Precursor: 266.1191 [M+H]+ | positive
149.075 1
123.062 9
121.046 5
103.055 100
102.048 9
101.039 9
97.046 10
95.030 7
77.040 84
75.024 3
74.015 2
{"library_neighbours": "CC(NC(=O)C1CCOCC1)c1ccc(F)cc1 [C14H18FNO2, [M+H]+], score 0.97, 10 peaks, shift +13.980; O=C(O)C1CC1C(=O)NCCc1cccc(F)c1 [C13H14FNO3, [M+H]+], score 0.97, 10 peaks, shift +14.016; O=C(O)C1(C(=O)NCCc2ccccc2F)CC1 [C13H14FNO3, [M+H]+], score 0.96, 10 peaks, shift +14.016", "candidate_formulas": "C14H16FNO3 (+1.5 ppm), C9H20ClN5S (-3.7 ppm), C9H16F5NO2 (+6.4 ppm), C12H16ClN5 (+9.1 ppm), C7H19N7S2 (-9.5 ppm); 17 CHNOPSFCl formulas within 10 ppm", "formula": "C14H16FNO3", "smiles": "CN(CCc1ccc(F)cc1)C(=O)C1CC1C(=O)O", "instrument": "Bruker timsTOF Pro 2", "collision_energy": "60 eV", "ccs": "155.0"}
